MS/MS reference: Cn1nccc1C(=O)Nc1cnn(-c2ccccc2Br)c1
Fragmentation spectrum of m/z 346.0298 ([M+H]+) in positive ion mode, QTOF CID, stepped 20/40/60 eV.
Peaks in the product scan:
(83.0615, 30) C4H7N2+;(109.0404, 999) C5H5N2O+;(165.0780, 66);(181.9609, 58);(303.0247, 40);(346.0307, 683) C14H13BrN5O+
Ion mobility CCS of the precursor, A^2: 174.6
